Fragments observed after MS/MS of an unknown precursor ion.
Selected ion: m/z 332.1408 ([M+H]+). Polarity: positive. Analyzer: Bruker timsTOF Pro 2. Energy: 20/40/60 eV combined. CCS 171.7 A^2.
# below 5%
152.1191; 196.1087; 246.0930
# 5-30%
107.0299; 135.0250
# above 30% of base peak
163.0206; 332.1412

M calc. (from [M+H]+): 332.1408 - 1.0073 = 331.1335 Da
We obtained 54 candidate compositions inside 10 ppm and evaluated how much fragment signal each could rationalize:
C8H20F2N7O3P +0.6 ppm, 100%
C17H18FN3O3 +0.9 ppm, 100%
C10H15F2N9O2 +5.6 ppm, 100%
Explained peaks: C17H18FN3O3 ties C10H15F2N9O2. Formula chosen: C17H18FN3O3 (+0.9 ppm, RDBE 10).
The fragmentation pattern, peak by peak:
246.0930 C14H13FNO2+, loss of C3H6N2O
163.0206 C9H4FO2+, loss of C8H15N3O
135.0250 C8H4FO+, loss of C9H15N3O2
107.0299 C7H4F+, loss of C10H15N3O3
Substructure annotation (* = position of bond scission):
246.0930 *C1CCCN(C(=O)c2ccc(F)c3occc23)C1
163.0206 *C(=O)c1ccc(F)c2occc12
135.0250 *c1ccc(F)c2occc12
We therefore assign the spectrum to O=C(c1ccc(F)c2occc12)N1CCCC(N2CCNC2=O)C1, a compound of formula C17H18FN3O3.
